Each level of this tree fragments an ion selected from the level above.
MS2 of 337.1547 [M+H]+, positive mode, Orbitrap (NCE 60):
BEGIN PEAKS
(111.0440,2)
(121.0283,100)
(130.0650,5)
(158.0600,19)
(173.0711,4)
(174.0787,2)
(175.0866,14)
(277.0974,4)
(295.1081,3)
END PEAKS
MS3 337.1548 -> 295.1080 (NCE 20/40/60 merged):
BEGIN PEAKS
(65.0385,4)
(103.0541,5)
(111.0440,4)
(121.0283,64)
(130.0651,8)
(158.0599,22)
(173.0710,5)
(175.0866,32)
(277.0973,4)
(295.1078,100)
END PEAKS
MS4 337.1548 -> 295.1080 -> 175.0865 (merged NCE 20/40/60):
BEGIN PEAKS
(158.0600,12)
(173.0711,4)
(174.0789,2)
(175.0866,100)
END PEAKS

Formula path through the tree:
C20H21N2O3+ -(C3H6)-> C17H15N2O3+ -(C7H4O2)-> C10H11N2O+
{"formula": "C20H20N2O3", "smiles": "CC(C)Oc1ccc(C(=O)NCc2cncc(-c3ccoc3)c2)cc1"}
